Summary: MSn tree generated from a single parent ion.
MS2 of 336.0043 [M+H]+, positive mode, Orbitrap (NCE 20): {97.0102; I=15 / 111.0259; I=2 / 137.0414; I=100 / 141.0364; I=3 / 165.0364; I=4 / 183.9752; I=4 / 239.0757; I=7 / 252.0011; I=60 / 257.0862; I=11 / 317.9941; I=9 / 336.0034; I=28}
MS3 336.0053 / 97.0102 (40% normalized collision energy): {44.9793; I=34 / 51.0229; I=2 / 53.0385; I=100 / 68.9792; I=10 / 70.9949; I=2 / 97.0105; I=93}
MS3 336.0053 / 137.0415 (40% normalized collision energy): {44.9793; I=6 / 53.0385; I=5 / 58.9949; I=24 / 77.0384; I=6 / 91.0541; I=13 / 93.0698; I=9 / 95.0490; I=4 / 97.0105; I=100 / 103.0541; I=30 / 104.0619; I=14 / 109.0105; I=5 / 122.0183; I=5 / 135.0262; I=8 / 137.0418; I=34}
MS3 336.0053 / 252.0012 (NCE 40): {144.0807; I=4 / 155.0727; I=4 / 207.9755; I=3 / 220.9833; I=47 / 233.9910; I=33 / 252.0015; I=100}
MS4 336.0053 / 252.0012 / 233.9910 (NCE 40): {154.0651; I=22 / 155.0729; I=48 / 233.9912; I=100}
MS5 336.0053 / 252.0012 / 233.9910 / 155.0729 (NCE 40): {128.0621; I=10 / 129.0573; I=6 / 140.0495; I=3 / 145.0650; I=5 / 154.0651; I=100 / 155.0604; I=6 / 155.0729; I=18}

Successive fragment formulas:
C15H15BrNOS+, minus C10H10BrNO gives C5H5S+
C15H15BrNOS+, minus C7H6BrNO gives C8H9S+
C15H15BrNOS+, minus C4H4S gives C11H11BrNO+, minus H2O gives C11H9BrN+, minus Br gives C11H9N+
What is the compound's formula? C15H14BrNOS. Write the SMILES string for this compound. Brc1ccc2c(c1)C1OCCC1C(c1cccs1)N2.
